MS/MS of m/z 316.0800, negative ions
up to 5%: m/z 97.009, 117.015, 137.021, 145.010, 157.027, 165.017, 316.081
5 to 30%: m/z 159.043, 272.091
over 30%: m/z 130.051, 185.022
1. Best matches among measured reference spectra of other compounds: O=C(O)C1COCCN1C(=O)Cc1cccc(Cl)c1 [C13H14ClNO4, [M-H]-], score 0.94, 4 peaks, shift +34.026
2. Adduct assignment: [M-H]-
3. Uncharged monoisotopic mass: 317.0875
4. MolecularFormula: C14H14F3NO4
5. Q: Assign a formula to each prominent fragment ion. 272.091 C13H13F3NO2-, 185.022 C9H4F3O-, 159.043 C8H6F3-, 145.010 C9H2FO-, 130.051 C5H8NO3-
6. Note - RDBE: 7
7. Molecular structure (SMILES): O=C(O)C1COCCN1C(=O)Cc1ccc(C(F)(F)F)cc1
8. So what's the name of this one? 4-{2-[4-(trifluoromethyl)phenyl]acetyl}morpholine-3-carboxylic acid
9. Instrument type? Bruker timsTOF Pro 2
10. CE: 20/40/60 eV combined
11. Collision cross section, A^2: 170.7
